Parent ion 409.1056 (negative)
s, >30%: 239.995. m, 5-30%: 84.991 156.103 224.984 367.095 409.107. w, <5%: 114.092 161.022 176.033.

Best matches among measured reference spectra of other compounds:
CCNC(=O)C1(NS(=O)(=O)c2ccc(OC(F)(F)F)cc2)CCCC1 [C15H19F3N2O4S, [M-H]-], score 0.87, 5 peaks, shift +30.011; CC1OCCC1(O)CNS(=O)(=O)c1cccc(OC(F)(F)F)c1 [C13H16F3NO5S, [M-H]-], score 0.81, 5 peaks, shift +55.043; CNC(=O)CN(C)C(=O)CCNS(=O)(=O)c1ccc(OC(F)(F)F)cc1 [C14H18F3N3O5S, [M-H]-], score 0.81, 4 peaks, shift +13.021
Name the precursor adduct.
[M-H]-
Mass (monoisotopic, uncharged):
410.1123
So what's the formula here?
C16H21F3N2O5S
Tentative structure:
CC1CN(C(=O)CCNS(=O)(=O)c2ccc(OC(F)(F)F)cc2)CC(C)O1
Instrument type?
Bruker timsTOF Pro 2
Collision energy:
40 eV
CCS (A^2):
190.4
